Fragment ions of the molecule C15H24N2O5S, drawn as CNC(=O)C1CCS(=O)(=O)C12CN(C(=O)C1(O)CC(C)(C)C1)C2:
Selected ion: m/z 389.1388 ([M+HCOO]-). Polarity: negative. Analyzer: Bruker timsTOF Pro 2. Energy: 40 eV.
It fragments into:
(277.155,7%)
(261.161,3%)
(259.145,13%)
(217.065,11%)
(153.103,6%)
(151.088,33%)
(149.072,15%)
(142.088,14%)
(136.077,6%)
(128.017,3%)
(127.076,30%)
(125.060,100%)
(124.077,8%)
(123.056,3%)
(107.049,6%)
(97.065,8%)
(96.081,3%)
(94.066,3%)
(64.969,2%)
CCS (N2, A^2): 186.8
